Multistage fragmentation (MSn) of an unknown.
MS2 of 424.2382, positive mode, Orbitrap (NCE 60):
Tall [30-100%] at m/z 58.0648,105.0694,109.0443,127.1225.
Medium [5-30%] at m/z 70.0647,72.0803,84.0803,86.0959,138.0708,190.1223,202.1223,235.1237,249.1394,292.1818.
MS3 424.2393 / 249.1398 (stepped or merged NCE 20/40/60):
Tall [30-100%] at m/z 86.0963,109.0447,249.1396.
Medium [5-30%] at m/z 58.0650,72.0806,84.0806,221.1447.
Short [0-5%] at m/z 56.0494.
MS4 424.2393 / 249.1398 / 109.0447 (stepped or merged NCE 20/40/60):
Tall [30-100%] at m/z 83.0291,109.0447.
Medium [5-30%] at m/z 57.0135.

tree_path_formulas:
C25H31FN3O2+, minus C11H13NO gives C14H18FN2O+, minus C7H12N2O gives C7H6F+
- Adduct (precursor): [M+H]+
- Provide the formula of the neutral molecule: C25H30FN3O2
- Molecular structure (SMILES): Cc1cccc(CC(=O)N2CCCN(C3CCN(Cc4ccc(F)cc4)C3=O)CC2)c1
- What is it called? 1-[(4-FLUOROPHENYL)METHYL]-3-{4-[2-(3-METHYLPHENYL)ACETYL]-1,4-DIAZEPAN-1-YL}PYRROLIDIN-2-ONE
